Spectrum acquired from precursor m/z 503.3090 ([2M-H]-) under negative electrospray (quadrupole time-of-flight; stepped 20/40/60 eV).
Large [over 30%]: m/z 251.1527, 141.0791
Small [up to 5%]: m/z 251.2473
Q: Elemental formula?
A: C12H20N4O2
Q: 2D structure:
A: O=C(NCCCc1n[nH]c(=O)[nH]1)C1CCCCC1
